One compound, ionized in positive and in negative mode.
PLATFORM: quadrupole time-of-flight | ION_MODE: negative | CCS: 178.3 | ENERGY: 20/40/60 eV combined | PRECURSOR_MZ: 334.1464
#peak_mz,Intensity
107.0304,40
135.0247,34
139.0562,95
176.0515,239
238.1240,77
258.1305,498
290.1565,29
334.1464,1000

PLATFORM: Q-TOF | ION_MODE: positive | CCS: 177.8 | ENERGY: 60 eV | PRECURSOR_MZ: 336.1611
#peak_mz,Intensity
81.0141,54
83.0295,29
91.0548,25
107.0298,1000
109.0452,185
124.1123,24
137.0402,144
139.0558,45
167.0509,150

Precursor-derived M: 335.1537 from 334.1464 as [M-H]-, 335.1538 from 336.1611 as [M+H]+.
Predicted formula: C18H22FNO4. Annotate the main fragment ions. from the [M-H]- precursor, 258.1305 C16H17FNO-; 238.1240 C16H16NO-; 176.0515 C10H7FNO-; 139.0562 C8H8FO-; 107.0304 C7H4F-. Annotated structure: C1CCC2C(C1)CC(C(=O)O)N2C(=O)c1ccc(F)c(COC)c1.
